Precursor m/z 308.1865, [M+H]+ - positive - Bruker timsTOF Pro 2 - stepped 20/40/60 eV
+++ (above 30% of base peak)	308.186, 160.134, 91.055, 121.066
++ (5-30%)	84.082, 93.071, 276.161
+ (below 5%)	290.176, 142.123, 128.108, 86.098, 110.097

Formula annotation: C17H25NO4
Connectivity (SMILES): COCC1CN(C(=O)Cc2ccccc2OC)CC(C)(C)O1
Name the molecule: 1-[6-(methoxymethyl)-2,2-dimethylmorpholin-4-yl]-2-(2-methoxyphenyl)ethan-1-one
